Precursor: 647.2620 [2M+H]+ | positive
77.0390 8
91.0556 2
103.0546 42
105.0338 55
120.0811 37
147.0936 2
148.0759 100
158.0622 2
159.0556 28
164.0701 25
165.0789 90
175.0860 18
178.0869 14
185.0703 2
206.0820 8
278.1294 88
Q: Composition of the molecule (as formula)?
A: C18H17N3O3
Q: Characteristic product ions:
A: 105.0338 = benzoyl; 77.0390 = phenyl
Q: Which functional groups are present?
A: ester; aniline nitrogen; benzene ring
Q: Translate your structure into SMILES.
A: CN(C)c1cccc(C(=O)OCc2nnc(-c3ccccc3)o2)c1
Q: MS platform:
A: Bruker timsTOF Pro 2
Q: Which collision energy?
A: 60 eV
Q: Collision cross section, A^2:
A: 239.4
